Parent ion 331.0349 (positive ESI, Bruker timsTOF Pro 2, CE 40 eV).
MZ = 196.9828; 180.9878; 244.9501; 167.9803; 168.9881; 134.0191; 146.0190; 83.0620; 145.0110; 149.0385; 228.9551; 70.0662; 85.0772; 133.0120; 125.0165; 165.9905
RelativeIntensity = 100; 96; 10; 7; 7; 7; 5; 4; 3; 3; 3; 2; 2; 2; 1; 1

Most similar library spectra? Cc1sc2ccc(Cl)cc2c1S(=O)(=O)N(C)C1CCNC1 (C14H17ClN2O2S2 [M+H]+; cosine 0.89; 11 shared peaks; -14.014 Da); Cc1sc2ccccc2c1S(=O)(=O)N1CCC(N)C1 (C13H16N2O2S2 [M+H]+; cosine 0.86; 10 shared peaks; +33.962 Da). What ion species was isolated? [M+H]+. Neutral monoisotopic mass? 330.0263. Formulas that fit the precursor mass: C11H11F4O5P (-1.2 ppm), C12H7N6O4P (+3.0 ppm), C13H15ClN2O2S2 (+3.9 ppm), C18H15ClS2 (-8.3 ppm); 118 CHNOPSFCl formulas within 10 ppm. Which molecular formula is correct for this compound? C13H15ClN2O2S2. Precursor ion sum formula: C13H16ClN2O2S2+. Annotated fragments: 244.9501 C9H6ClO2S2+; 180.9878 C9H6ClS+; 146.0190 C9H6S+; 83.0620 C4H7N2+. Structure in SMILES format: Cc1sc2ccc(Cl)cc2c1S(=O)(=O)NC1CCNC1. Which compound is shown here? 5-chloro-2-methyl-N-(pyrrolidin-3-yl)-1-benzothiophene-3-sulfonamide.
